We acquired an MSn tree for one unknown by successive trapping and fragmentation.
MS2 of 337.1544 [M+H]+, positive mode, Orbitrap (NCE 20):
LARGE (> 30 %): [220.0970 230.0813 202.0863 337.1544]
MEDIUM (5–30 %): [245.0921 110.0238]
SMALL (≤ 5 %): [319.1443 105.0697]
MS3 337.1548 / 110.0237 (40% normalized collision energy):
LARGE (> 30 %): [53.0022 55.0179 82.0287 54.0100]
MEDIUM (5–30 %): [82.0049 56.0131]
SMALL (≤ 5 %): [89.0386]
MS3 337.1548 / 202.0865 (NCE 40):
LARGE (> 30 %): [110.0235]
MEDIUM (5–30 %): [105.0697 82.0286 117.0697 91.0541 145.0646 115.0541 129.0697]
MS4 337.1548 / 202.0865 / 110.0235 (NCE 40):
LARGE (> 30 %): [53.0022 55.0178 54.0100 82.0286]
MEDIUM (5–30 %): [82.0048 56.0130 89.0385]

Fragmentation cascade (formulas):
C20H21N2O3+, minus C15H17NO gives C5H4NO2+
C20H21N2O3+, minus C8H9NO gives C12H12NO2+, minus C7H8 gives C5H4NO2+
- Which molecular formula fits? C20H20N2O3
- Structure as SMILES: Cc1cccc(NC(=O)CN2C(=O)C3C4C=CC(C5CC45)C3C2=O)c1
